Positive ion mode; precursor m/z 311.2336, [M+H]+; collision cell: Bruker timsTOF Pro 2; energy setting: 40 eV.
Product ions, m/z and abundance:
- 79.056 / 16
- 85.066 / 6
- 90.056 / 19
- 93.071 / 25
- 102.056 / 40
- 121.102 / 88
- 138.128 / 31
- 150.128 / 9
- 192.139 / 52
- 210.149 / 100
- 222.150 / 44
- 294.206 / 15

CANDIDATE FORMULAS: C14H31FN2O4 (-1.5 ppm), C17H30N2O3 (+2.2 ppm), C12H31ClN6O (+5.0 ppm), C15H27FN6 (-5.8 ppm), C17H30F4 (-6.6 ppm); 11 CHNOPSFCl formulas within 10 ppm
FORMULA: C17H30N2O3
GROUPS: amide, primary amine
SMILES: NC1CC2CCCC(C1)C2NC(=O)CCOC1CCOCC1
